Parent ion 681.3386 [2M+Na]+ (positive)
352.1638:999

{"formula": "C18H23N3O3", "precursor_ion": "C36H46N6NaO6+", "fragments": "352.1638 C18H23N3NaO3+", "instrument": "Bruker timsTOF Pro 2", "collision_energy": "40 eV", "ccs": "260.2"}
